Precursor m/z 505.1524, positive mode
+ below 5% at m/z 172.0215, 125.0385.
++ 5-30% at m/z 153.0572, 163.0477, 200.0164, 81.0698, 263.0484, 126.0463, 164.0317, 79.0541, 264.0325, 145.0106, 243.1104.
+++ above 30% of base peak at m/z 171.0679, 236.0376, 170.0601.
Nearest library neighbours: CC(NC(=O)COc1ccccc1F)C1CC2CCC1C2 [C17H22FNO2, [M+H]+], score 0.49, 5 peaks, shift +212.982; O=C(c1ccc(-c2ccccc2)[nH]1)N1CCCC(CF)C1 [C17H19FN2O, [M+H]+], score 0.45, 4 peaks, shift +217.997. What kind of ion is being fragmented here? [M+H]+. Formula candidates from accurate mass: C14H28Cl2FN10O3P (+1.3 ppm), C24H23F3N4O3S (+1.6 ppm), C26H29FO5S2 (+2.1 ppm), C16H34Cl2F3N4O2PS (-3.6 ppm); 236 CHNOPSFCl formulas within 5 ppm. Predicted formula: C24H23F3N4O3S. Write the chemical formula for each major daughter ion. 263.0484 C12H11N2O3S+; 243.1104 C12H14F3N2+; 200.0164 C11H6NOS+; 172.0215 C10H6NS+; 163.0477 C6H6F3N2+; 81.0698 C6H9+; 79.0541 C6H7+. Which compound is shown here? CCR6 inhibitor 1. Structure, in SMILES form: NC(=O)c1cc(-c2ccc(S(=O)(=O)C3CCC(Nc4ccc(C(F)(F)F)cn4)CC3)cc2)ccn1. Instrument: Orbitrap ID-X, MSn scans merged into one pseudo-MS2. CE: stepped or merged NCE 20/30/40/60.
